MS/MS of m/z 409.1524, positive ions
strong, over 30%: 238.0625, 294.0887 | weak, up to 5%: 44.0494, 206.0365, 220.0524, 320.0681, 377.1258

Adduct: [M+H]+
Candidate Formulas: C20H25ClN2O5 (-0.2 ppm), C19H25N2O6P (+0.2 ppm), C16H29ClF3O4P (+1.8 ppm); 85 CHNOPSFCl formulas within 5 ppm
Formula: C20H25ClN2O5
Fragments: 377.1258 C19H22ClN2O4+, 294.0887 C15H17ClNO3+, 238.0625 C12H13ClNO2+
Rdbe: 9
Class: Pyridines and derivatives / Hydropyridines
Smiles: CCOC(=O)C1=C(COCCN)NC(C)=C(C(=O)OC)C1c1ccccc1Cl
Name: Levamlodipine
Instrument: Orbitrap ID-X
Collision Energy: NCE 15
